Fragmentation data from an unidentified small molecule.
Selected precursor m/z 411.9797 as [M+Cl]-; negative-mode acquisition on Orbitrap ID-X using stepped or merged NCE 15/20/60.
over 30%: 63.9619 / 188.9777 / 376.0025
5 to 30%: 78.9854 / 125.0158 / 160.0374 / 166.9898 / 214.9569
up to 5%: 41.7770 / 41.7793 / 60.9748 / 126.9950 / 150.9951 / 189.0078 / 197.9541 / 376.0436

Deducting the [M+Cl]- adduct from the precursor gives 411.9797 - 34.9694 = 377.0103 Da.
Of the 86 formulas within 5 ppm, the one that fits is C15H11ClF3NO3S (+0.7 ppm, RDBE 9).
Product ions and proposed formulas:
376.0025 C15H10ClF3NO3S-, loss of hydrogen chloride (ClH)
214.9569 C8H4ClO3S-, loss of C7H7ClF3N
188.9777 C7H6ClO2S-, loss of C8H5ClF3NO
160.0374 C7H5F3N-, loss of C8H6Cl2O3S
78.9854 CH3O2S-, loss of C14H8Cl2F3NO
63.9619 O2S-, loss of C15H11Cl2F3NO
Fragment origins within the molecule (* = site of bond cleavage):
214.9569 *C(=O)CS(=O)(=O)c1ccc(Cl)cc1
188.9777 *CS(=O)(=O)c1ccc(Cl)cc1
160.0374 *Nc1ccc(C(F)(F)F)cc1
78.9854 *CS(*)(=O)=O
Identified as 2-(4-chlorobenzenesulfonyl)-N-[4-(trifluoromethyl)phenyl]acetamide (C15H11ClF3NO3S); SMILES: O=C(CS(=O)(=O)c1ccc(Cl)cc1)Nc1ccc(C(F)(F)F)cc1
